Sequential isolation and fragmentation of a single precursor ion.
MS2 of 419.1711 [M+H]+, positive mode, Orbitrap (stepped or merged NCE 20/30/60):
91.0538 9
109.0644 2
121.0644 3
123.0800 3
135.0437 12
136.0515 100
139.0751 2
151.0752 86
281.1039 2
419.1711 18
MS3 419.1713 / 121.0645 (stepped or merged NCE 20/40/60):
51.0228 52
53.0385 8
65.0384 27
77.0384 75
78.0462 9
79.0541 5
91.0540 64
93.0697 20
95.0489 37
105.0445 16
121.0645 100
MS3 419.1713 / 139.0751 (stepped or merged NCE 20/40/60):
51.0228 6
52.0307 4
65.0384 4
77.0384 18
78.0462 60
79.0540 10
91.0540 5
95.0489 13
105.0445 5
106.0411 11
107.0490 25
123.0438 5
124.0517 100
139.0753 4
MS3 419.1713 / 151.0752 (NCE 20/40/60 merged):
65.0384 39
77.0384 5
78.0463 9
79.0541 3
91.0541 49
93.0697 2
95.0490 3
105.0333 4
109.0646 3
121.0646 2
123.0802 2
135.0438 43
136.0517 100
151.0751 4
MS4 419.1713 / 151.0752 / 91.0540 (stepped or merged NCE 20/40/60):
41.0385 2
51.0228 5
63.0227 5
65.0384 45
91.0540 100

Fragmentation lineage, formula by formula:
C23H23N4O4+, minus C15H14N4O3 gives C8H9O+
C23H23N4O4+, minus C15H12N4O2 gives C8H11O2+
C23H23N4O4+, minus C14H12N4O2 gives C9H11O2+, minus C2H4O2 gives C7H7+
- Write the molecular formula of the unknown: C23H22N4O4
- Record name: N-[(2,3-DIMETHOXYPHENYL)METHYL]-3-[5-(4-METHOXYPHENYL)-1,3,4-OXADIAZOL-2-YL]PYRIDIN-2-AMINE
- Annotated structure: COc1ccc(-c2nnc(-c3cccnc3NCc3cccc(OC)c3OC)o2)cc1
